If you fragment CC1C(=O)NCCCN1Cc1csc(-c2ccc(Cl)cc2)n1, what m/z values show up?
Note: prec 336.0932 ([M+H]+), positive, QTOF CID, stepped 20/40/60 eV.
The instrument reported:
70.9961 4
84.0819 5
138.0114 9
207.9991 100
225.0256 3
237.0255 17
251.0412 35
265.0567 16
308.0991 47
336.0944 15
CCS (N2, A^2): 175.6
